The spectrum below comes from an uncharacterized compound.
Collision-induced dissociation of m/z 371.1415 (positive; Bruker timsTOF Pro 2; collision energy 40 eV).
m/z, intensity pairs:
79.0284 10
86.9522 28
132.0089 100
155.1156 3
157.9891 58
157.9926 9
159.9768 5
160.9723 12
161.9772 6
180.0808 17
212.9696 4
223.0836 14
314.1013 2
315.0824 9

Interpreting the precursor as [M+Na]+ gives M = 371.1415 - 22.9892, i.e. 348.1523 Da.
Neutral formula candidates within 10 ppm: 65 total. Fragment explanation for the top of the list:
C16H29O4PS -0.4 ppm, 86%
C15H25FN2O4S +1.1 ppm, 83%
C16H21FN6S -2.8 ppm, 85%
C9H26FN6O3PS +4.0 ppm, 84%
C18H24N2O3S +4.4 ppm, 88%
The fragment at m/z 79.0284 argues against C16H29O4PS, since only C18H24N2O3S gives a fit, namely C4H3N2+.
On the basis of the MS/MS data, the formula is C18H24N2O3S (+4.4 ppm; 8 rings and double bonds).
Product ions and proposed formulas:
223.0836 C12H12N2NaO+, loss of C6H12O2S
157.9891 C3H5NNaO3S+, loss of C15H19N
132.0089 C2H7NNaO2S+, loss of C16H17NO
86.9522 NaO2S+, loss of C18H24N2O
79.0284 C4H3N2+, loss of C14H21NaO3S
Fragment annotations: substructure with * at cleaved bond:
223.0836 *NC(=O)NCc1ccc2ccccc2c1
157.9891 *C(=O)NCCS(*)(=O)=O
132.0089 *NCCS(*)(=O)=O
What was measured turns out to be CC(C)(C)S(=O)(=O)CCNC(=O)NCc1ccc2ccccc2c1, i.e. C18H24N2O3S.
